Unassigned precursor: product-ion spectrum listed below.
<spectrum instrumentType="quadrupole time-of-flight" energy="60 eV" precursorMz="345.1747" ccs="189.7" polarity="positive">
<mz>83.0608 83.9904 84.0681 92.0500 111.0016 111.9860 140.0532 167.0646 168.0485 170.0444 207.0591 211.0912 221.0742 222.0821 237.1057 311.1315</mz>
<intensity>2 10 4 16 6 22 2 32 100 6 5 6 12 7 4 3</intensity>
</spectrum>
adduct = [M+H]+
formula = C18H24N4OS
smiles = n1c(C(=O)N2CCN(Cc3ccccn3)CC2)csc1C(C)(C)C
name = 1-(2-tert-butyl-1,3-thiazole-4-carbonyl)-4-[(pyridin-2-yl)methyl]piperazine
